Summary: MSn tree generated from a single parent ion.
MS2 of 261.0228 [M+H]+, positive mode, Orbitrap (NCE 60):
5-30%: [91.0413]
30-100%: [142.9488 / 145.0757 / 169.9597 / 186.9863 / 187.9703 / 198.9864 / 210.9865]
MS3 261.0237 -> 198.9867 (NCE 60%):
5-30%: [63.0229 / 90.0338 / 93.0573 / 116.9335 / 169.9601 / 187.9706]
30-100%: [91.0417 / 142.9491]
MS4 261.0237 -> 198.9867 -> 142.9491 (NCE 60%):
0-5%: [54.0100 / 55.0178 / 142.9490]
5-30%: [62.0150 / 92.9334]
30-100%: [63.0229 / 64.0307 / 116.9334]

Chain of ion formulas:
C9H14BrN2O2+ -(C2H6O2)-> C7H8BrN2+ -(C2H4N2)-> C5H4Br+
Question: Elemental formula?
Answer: C9H13BrN2O2
Question: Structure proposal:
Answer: Cc1nc(NC(CO)CO)ccc1Br
